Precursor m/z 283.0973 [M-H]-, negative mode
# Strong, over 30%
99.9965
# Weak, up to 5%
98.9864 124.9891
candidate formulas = C12H17ClN4O2 (+2.0 ppm), C8H10F2N10 (-4.3 ppm), C14H17FO5 (-5.0 ppm), C10H21FN2O2S2 (+6.1 ppm), C10H21O7P (+7.3 ppm); 35 CHNOPSFCl formulas within 10 ppm
formula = C12H17ClN4O2
smiles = CN(C)C(=O)N1CCN(C(=O)c2cc(Cl)c[nH]2)CC1
instrument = Bruker timsTOF Pro 2
collision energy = 60 eV
ccs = 170.1
